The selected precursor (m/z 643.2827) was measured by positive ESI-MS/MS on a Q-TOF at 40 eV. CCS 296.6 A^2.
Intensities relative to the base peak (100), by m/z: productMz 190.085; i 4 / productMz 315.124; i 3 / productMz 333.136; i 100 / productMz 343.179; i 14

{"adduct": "[2M+Na]+", "formula": "C14H22N4O2S", "smiles": "CCC(=O)N1CCCCC1C(=O)Nc1nnc(C(C)C)s1", "name": "N-[5-(propan-2-yl)-1,3,4-thiadiazol-2-yl]-1-propanoylpiperidine-2-carboxamide"}
